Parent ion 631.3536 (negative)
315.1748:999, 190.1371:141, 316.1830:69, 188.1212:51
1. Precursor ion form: [2M-H]-
2. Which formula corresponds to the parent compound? C16H21FN6
3. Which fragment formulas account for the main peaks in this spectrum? 315.1748 C16H20FN6-; 188.1212 C11H14N3-
4. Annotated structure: CC(C)c1n[nH]c(C2CN(c3cc(F)ncn3)CC2C2CC2)n1
5. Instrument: Bruker timsTOF Pro 2
6. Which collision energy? 20/40/60 eV combined
7. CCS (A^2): 256.3
